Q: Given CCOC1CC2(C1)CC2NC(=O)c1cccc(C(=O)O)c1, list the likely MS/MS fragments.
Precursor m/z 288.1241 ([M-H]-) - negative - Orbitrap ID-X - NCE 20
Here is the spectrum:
288.1242 999
120.0453 403
244.1342 273
83.0500 124
146.0608 110
161.0480 94
216.1031 69
